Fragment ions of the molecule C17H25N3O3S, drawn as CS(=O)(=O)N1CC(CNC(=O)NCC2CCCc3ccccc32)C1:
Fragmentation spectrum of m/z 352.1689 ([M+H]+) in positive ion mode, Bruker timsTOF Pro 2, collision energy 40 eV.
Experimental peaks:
(70.065 : 5.4) <C4H8N+>
(91.054 : 9.3) <C7H7+>
(108.012 : 10.5) <C2H6NO2S+>
(117.070 : 26.8) <C9H9+>
(130.078 : 6.2) <C10H10+>
(143.086 : 5.2) <C11H11+>
(145.102 : 100.0) <C11H13+>
(148.044 : 12.2) <C5H10NO2S+>
(165.070 : 13.1)
(208.075 : 4.9) <C6H14N3O3S+>
(352.168 : 14.0) <C17H26N3O3S+>
Ion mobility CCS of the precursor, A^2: 175.3
